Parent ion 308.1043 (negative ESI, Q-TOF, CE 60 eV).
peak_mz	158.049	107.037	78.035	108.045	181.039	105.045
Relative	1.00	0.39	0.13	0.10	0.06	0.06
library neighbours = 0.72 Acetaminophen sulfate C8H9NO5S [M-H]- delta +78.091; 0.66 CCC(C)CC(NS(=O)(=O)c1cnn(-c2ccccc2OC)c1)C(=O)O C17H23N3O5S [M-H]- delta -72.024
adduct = [M-H]-
neutral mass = 309.1113
formula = C17H15N3O3
fragments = 181.039 C11H5N2O-, 158.049 C9H6N2O-, 108.045 C6H6NO-, 107.037 C6H5NO-, 78.035 C5H4N-
smiles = c1(OC)ccc(NC(=O)c2ccc(C)[nH]c2=O)c2cccnc12
